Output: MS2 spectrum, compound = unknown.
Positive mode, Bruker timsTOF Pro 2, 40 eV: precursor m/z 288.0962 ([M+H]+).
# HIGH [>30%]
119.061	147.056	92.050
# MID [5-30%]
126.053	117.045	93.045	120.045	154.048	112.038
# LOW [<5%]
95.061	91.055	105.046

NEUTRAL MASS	287.0882
PRECURSOR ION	C12H13F3N3O2+
FRAGMENTS	147.056 C8H7N2O+; 126.053 C4H7F3N+; 117.045 C7H5N2+
FORMULA	C12H12F3N3O2
RDBE	7
GROUPS	amide, furan, pyrazole, trifluoromethyl
SMILES	CN(CC(F)(F)F)C(=O)Cn1ccc(-c2ccco2)n1
